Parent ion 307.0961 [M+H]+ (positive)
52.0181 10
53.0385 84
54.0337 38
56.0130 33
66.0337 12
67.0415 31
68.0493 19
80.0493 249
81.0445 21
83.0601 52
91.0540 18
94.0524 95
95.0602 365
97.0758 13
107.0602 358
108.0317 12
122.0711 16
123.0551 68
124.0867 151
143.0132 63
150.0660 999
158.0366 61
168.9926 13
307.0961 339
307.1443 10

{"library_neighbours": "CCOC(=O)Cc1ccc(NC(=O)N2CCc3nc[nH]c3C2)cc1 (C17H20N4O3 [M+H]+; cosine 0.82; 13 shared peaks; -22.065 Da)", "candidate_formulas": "C14H15ClN4O2 (+1.5 ppm), C9H20FO8P (+2.7 ppm), C12H16F6S (+3.7 ppm); 32 CHNOPSFCl formulas within 5 ppm", "formula": "C14H15ClN4O2", "groups": "methoxy, urea, benzene ring, imidazole, aryl chloride", "smiles": "COc1ccc(Cl)cc1NC(=O)N1CCc2nc[nH]c2C1", "name": "N-(5-CHLORO-2-METHOXYPHENYL)-1H,4H,5H,6H,7H-IMIDAZO[4,5-C]PYRIDINE-5-CARBOXAMIDE", "instrument": "Orbitrap ID-X, MSn scans merged into one pseudo-MS2", "collision_energy": "stepped or merged NCE 20/30/40/60"}
